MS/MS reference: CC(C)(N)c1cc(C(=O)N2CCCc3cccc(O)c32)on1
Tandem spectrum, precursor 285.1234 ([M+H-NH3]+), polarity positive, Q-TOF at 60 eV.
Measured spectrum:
moz:148.0769, h:100
moz:68.0135, h:49
moz:131.0501, h:25
moz:103.0553, h:23
moz:134.0607, h:15
moz:132.0824, h:10
moz:130.0660, h:10
moz:133.0533, h:10
moz:117.0583, h:9
moz:77.0390, h:7
moz:94.0659, h:6
moz:92.0508, h:6
CCS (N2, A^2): 163.3
